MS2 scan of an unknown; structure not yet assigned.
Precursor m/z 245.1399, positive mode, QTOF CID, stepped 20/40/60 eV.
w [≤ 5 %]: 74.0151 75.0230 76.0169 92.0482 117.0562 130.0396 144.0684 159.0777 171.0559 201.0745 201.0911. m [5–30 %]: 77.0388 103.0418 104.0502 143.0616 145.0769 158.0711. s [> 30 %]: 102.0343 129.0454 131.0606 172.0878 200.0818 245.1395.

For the [M+H]+ case the neutral comes to 245.1399 - 1.0073 = 244.1326 Da.
Exam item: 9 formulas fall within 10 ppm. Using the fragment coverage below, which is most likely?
C13H16N4O +0.9 ppm, 98%
C11H21N2O2P -5.9 ppm, 30%
C8H16F4N4 +6.2 ppm, 45%
C12H21ClN2O -6.6 ppm, 27%
C13H16N4O accounts for m/z 143.0616 as C9H7N2+, something the runner-up C8H16F4N4 cannot do.
Formula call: C13H16N4O | +0.9 ppm | RDBE 8
Peak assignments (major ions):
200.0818 C11H10N3O+, loss of dimethylamine or ethylamine (C2H7N)
172.0878 C10H10N3+, loss of C3H7NO
158.0711 C9H8N3+, loss of C4H9NO
143.0616 C9H7N2+, loss of C4H10N2O
131.0606 C8H7N2+, loss of C5H10N2O
129.0454 C8H5N2+, loss of C5H12N2O
77.0388 C6H5+, loss of C7H12N4O; phenyl
Compound: N-ethyl-2-[methyl(quinoxalin-2-yl)amino]acetamide. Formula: C13H16N4O. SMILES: CCNC(=O)CN(C)c1cnc2ccccc2n1.
